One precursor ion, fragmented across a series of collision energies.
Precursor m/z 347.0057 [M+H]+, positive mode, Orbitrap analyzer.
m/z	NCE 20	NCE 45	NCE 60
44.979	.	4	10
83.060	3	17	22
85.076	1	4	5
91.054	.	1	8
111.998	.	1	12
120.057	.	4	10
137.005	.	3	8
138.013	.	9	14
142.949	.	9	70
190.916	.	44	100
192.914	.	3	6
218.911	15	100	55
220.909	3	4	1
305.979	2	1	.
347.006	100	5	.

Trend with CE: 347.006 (C12H16BrN2O3S+) dominant early, 190.916 (C5H4BrOS+) dominant late.
1. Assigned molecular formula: C12H15BrN2O3S
2. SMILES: CCOc1ccc(Br)cc1S(=O)(=O)N1CCN=C1C
